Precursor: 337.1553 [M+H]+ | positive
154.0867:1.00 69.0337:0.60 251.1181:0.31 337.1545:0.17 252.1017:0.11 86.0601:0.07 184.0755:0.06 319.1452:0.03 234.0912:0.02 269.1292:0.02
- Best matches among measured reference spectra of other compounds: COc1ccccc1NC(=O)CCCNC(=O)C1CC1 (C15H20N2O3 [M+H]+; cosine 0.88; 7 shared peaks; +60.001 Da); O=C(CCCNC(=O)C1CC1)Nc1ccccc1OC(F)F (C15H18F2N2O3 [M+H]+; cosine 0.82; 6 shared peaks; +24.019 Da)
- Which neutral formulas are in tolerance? C12H22ClFN6O2 (+1.0 ppm), C20H20N2O3 (+1.9 ppm), C15H20F4N2O2 (+5.7 ppm), C20H20F4 (-6.2 ppm), C13H25N2O6P (+8.9 ppm); 52 CHNOPSFCl formulas within 10 ppm
- Proposed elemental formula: C20H20N2O3
- Assign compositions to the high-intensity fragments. 252.1017 C16H14NO2+; 251.1181 C16H15N2O+; 154.0867 C8H12NO2+; 86.0601 C4H8NO+; 69.0337 C4H5O+
- Which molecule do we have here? 4-(cyclopropylformamido)-N-{8-oxatricyclo[7.4.0.0,2,7]trideca-1(9),2(7),3,5,10,12-hexaen-5-yl}butanamide
- Predicted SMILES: O=C(CCCNC(=O)C1CC1)Nc1ccc2c(c1)oc1ccccc12
- MS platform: Bruker timsTOF Pro 2
- CE: 20 eV
- Collision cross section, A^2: 189.2
